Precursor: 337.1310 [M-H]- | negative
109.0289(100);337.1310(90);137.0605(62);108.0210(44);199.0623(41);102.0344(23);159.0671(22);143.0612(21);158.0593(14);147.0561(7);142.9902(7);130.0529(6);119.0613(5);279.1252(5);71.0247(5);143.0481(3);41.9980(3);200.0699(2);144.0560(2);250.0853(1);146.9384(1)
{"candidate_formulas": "C18H18N4O3 (+1.1 ppm), C10H22N6O5S (+3.1 ppm), C15H25ClF2N2S (-3.6 ppm), C17H23ClN2O3 (-4.3 ppm), C10H22F4N4O2S (-5.0 ppm); 27 CHNOPSFCl formulas within 5 ppm", "formula": "C18H18N4O3", "smiles": "CCOc1ccccc1OCC(=O)NN=C1N=C(N)c2ccccc21", "instrument": "Orbitrap ID-X", "collision_energy": "stepped or merged NCE 20/30/60"}
